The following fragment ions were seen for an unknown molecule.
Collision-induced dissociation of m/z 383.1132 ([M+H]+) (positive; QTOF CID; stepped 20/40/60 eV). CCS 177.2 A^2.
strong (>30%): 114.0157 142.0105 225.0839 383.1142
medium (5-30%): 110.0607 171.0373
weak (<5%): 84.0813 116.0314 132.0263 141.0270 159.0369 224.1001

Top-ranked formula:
C17H14F4N4O2
What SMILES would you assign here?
O=C(NC1CCCN(C(=O)c2ncc(F)cc2F)C1)c1ncc(F)cc1F
